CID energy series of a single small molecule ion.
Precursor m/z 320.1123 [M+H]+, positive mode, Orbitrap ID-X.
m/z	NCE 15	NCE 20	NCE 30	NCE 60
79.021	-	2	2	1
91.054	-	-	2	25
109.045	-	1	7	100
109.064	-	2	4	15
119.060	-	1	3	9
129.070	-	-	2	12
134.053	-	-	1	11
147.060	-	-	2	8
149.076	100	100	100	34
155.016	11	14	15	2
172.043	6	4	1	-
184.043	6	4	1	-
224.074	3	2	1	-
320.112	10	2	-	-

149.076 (C10H10F+) is most intense at low collision energy but is overtaken by 109.045 (C7H6F+) at high collision energy.
{"formula": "C17H18FNO2S", "name": "Ro 67-7476", "smiles": "O=S(=O)(c1ccc(C)cc1)N1CCCC1c1ccc(F)cc1"}
